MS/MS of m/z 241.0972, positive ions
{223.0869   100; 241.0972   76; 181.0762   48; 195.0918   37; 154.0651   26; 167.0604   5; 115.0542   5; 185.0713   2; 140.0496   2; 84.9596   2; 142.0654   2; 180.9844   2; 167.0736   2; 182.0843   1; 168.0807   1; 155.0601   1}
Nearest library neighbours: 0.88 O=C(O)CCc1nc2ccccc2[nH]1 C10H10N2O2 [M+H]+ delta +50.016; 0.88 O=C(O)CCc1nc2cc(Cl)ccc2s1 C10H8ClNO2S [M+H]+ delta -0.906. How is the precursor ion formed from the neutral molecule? [M+H]+. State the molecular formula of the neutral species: C14H12N2O2. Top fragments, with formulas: 223.0869 C14H11N2O+; 195.0918 C13H11N2+; 181.0762 C12H9N2+; 167.0604 C11H7N2+. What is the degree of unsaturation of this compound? 10. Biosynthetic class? Alkaloids; Tryptophan alkaloids. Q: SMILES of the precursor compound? O=C(O)CCc1nccc2c1[nH]c1ccccc12. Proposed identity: 3-(9H-pyrido(3,4-b)indol-1-yl)propanoic acid. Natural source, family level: Simaroubaceae. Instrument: Orbitrap ID-X. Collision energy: stepped or merged NCE 20/30/60.
